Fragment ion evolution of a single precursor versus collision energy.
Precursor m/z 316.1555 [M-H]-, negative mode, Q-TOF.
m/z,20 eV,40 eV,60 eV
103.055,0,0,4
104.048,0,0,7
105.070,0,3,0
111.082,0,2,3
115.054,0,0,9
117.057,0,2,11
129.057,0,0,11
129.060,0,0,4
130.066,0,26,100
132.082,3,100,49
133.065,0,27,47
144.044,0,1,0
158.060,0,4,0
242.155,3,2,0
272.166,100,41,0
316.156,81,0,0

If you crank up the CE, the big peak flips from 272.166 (C17H22NO2-) to 130.066 (C9H8N-).
Q: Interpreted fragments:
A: 272.166 C17H22NO2-, 133.065 C9H9O-, 132.082 C9H10N-, 130.066 C9H8N-
Q: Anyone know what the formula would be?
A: C18H23NO4
Q: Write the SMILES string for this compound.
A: C1CN(C(=O)C2CCCOC2CC)Cc2cccc(C(=O)O)c21
